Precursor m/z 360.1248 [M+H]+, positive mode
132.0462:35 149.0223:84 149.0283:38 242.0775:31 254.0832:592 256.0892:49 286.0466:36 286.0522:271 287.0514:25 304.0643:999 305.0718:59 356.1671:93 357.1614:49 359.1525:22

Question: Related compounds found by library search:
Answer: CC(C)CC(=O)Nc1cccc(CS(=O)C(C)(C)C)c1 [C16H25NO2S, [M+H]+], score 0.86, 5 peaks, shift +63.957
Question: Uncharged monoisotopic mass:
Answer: 359.1191
Question: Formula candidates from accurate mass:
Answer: C19H21NO4S (-4.5 ppm), C13H27FNO3PS2 (+5.9 ppm), C11H19F2N3O8 (+9.8 ppm); 89 CHNOPSFCl formulas within 10 ppm
Question: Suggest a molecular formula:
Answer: C19H21NO4S
Question: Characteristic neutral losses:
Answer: C4H8 (butene) to 304.0643
Question: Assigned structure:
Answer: CC(C)(C)S(=O)Cc1cccc(NC(=O)c2ccc(C(=O)O)cc2)c1
Question: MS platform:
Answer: Bruker timsTOF Pro 2
Question: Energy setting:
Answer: 20 eV
Question: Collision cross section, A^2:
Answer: 187.2
